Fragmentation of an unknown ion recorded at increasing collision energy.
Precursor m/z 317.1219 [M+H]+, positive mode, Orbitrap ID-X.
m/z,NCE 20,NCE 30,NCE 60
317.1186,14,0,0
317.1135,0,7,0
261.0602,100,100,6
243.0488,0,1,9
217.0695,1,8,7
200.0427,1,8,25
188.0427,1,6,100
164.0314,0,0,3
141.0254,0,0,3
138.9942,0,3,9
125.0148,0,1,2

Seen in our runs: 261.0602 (C9H8F3N4O2+) tops the low-energy scan, 188.0427 (C7H5F3N3+) tops the high-energy scan.
{"fragments": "261.0602 C9H8F3N4O2+, 200.0427 C8H5F3N3+, 188.0427 C7H5F3N3+", "formula": "C13H15F3N4O2", "smiles": "CC(C)(C)OC(=O)NCc1nnc2cc(C(F)(F)F)ccn12"}
